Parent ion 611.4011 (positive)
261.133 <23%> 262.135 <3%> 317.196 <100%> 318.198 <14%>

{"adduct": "[2M+Na]+", "neutral_mass": "294.2056", "formula": "C15H26N4O2", "precursor_ion": "C30H52N8NaO4+", "groups": "amide", "name": "N-[(1-tert-butyl-1H-1,2,4-triazol-5-yl)methyl]-2-ethyloxane-3-carboxamide", "smiles": "C1CCOC(CC)C1C(=O)NCc1ncnn1C(C)(C)C", "instrument": "Bruker timsTOF Pro 2", "collision_energy": "40 eV", "ccs": "253.1"}
